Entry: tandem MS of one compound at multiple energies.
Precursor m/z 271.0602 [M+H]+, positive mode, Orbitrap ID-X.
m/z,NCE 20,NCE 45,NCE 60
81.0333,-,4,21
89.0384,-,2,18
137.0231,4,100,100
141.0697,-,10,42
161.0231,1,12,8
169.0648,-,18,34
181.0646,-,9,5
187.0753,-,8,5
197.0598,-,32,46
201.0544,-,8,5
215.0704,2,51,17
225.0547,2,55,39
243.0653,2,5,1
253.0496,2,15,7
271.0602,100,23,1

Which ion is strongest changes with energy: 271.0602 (C15H11O5+) at the low end, 137.0231 (C7H5O3+) at the high end.
{"fragments": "253.0496 C15H9O4+, 225.0547 C14H9O3+, 215.0704 C13H11O3+, 197.0598 C13H9O2+, 161.0231 C9H5O3+, 137.0231 C7H5O3+, 89.0384 C7H5+, 81.0333 C5H5O+", "formula": "C15H10O5", "class": "Aurone flavonoids", "smiles": "O=C1C(=Cc2ccc(O)c(O)c2)Oc2cc(O)ccc21", "name": "Sulfuretin", "reported_from": "Toxicodendron vernicifluum, Dalbergia odorifera, Astragalus microcephalus, among others"}
